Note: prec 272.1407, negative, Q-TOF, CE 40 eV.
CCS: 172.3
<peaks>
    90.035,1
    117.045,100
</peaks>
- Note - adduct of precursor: [M-H]-
- Possible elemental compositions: C15H19N3O2 (+0.9 ppm), C12H23ClF3N (+3.2 ppm), C10H20ClN7 (+4.0 ppm); 13 CHNOPSFCl formulas within 10 ppm
- Which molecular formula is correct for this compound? C15H19N3O2
- Parent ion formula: C15H18N3O2-
- Proposed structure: CC(C)(C)C(C)NC(=O)C(=O)Nc1ccc(C#N)cc1
